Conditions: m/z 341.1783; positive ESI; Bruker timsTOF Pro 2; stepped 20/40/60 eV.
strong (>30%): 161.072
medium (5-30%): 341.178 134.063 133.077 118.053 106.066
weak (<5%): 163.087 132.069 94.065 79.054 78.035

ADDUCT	[M+H]+
CANDIDATE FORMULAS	C16H22F2N4O2 (-0.2 ppm), C10H24N6O7 (+1.1 ppm), C19H21FN4O (+3.2 ppm); 41 CHNOPSFCl formulas within 10 ppm
FORMULA	C19H21FN4O
SMILES	O=C(Nc1c(F)cccc1N1CCCC1)c1ccc(NC2CC2)nc1
